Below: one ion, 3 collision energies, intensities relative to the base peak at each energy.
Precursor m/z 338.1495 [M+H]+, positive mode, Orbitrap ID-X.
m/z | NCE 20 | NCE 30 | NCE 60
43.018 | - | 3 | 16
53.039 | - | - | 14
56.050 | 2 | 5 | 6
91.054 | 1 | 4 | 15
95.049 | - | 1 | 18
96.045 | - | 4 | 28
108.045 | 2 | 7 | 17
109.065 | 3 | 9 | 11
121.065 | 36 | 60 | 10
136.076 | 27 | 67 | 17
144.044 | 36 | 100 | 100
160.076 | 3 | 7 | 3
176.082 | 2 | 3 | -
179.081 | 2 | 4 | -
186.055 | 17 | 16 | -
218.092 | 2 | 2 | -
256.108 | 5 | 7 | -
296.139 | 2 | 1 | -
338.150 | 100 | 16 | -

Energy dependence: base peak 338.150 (C19H20N3O3+) at low CE -> 144.044 (C9H6NO+) at high CE.
fragments: 186.055 C11H8NO2+, 144.044 C9H6NO+, 136.076 C8H10NO+, 121.065 C8H9O+, 108.045 C6H6NO+, 53.039 C4H5+
formula: C19H19N3O3
smiles: n1oc(C)c(C(=O)NN=C(CC)c2ccc(C)o2)c1-c1ccccc1
